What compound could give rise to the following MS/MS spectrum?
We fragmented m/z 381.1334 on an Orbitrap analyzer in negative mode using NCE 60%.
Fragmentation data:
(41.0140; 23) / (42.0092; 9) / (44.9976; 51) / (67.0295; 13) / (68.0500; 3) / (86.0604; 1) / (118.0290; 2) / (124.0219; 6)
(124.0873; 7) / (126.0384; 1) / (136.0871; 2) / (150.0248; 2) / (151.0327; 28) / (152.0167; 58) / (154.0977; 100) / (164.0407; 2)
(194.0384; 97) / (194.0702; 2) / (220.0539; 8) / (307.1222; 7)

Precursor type [M+HCOO]-; M(neutral) = 381.1334 - 44.9982 = 336.1352 Da.
Tolerance 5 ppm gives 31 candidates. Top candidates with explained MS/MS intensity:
C9H21ClN10S -2.4 ppm, 96%
C12H19F3N6S +2.4 ppm, 98%
C13H22ClFN4O3 -3.7 ppm, 82%
C9H18ClFN10O +4.3 ppm, 82%
C14H20N6O2S -4.9 ppm, 100%
Peak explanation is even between C14H20N6O2S and C12H19F3N6S. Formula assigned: C14H20N6O2S (-4.9 ppm, RDBE 8).
Annotated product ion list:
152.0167 C7H6NOS-, loss of C8H15N5O3
124.0219 C6H6NS-, loss of C9H15N5O4
67.0295 C3H3N2-, loss of C12H18N4O4S
Rough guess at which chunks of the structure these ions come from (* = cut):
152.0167 *NC(=O)c1c(*)sc(C)c1C
Note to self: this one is Cc1sc(-n2cnnn2)c(C(=O)NCCN2CCOCC2)c1C, C14H20N6O2S.
Alternative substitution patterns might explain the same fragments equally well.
